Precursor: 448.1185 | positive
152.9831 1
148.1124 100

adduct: [M+H]+
formula: C21H25N3O2S3
name: 1-(2,3-DIMETHYLPHENYL)-4-{[2-METHYL-5-(2-METHYL-1,3-THIAZOL-4-YL)THIOPHEN-3-YL]SULFONYL}PIPERAZINE
smiles: Cc1nc(-c2cc(S(=O)(=O)N3CCN(c4cccc(C)c4C)CC3)c(C)s2)cs1
instrument: Orbitrap ID-X
collision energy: NCE 60%
